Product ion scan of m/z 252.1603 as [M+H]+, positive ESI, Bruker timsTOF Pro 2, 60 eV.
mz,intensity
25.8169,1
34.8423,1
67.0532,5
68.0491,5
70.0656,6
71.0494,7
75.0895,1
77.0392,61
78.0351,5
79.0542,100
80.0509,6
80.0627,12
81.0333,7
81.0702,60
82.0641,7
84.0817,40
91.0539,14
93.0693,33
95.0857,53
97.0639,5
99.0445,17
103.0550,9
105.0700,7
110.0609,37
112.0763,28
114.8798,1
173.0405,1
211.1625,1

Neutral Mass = 251.1521
Precursor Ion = C14H22NO3+
Formula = C14H21NO3
Rdbe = 5
Groups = carboxylic acid, amide
Name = (1s,3s)-3-[2-(cyclohex-1-en-1-yl)-N-methylacetamido]cyclobutane-1-carboxylic acid
Smiles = C1(N(C)C(=O)CC2=CCCCC2)CC(C(=O)O)C1
